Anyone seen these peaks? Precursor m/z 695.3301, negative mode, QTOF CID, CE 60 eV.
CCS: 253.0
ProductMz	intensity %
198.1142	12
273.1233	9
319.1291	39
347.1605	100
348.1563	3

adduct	[2M-H]-
neutral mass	348.1685
formula	C18H24N2O5
precursor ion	C36H47N4O10-
fragments	347.1605 C18H23N2O5-; 319.1291 C16H19N2O5-; 198.1142 C10H16NO3-
groups	carboxylic acid, amide, pyridine, piperidine
smiles	CCOc1cccnc1C(=O)N1CCC(C2CCC(C(=O)O)O2)CC1
